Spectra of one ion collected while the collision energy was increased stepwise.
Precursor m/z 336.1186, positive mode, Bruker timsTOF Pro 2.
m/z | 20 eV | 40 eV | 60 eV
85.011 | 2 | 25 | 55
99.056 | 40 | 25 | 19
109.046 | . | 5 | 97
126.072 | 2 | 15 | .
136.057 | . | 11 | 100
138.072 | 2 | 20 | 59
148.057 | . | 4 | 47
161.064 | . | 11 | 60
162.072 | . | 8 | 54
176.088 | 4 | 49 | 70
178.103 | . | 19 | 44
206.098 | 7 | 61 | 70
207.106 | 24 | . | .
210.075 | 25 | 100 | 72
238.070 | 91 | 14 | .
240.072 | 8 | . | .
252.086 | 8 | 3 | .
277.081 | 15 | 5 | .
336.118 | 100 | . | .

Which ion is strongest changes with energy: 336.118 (C16H19FN3O2S+) at the low end, 136.057 (C8H7FN+) at the high end.
Q: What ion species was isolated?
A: [M+H]+
Q: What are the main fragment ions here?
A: 277.081 C14H14FN2OS+; 238.070 C12H13FNOS+; 210.075 C11H13FNS+; 207.106 C12H14FNO+; 206.098 C12H13FNO+; 178.103 C11H13FN+; 176.088 C11H11FN+; 162.072 C10H9FN+
Q: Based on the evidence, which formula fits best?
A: C16H18FN3O2S
Q: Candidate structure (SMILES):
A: Cc1nc(CSC2CCCN(c3ccc(F)cc3C)C2=O)no1
Q: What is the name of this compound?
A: 1-(4-fluoro-2-methylphenyl)-3-{[(5-methyl-1,2,4-oxadiazol-3-yl)methyl]sulfanyl}piperidin-2-one
